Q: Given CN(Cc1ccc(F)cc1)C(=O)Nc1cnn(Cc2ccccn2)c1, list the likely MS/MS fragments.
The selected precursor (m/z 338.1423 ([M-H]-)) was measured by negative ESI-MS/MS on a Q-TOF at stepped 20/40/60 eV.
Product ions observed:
Abundant (30-100%): [188.0637 199.0627 [C10H7N4O-] 246.0926 338.1430 [C18H17FN5O-]]
Less abundant (5-30%): [95.0311 [C6H4F-] 108.0212 [C4H2N3O-] 202.0794 231.0694 [C11H8FN4O-]]
